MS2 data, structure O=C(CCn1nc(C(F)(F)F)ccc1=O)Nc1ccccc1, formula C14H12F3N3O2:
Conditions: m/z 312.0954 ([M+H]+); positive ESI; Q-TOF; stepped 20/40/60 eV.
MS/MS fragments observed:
mz|relative abundance|Ion
77.0388|4|C6H5+
94.0653|15|C6H8N+
106.0656|5|C7H8N+
130.0654|6|C9H8N+
148.0762|25|C9H10NO+
219.0383|100|C8H6F3N2O2+
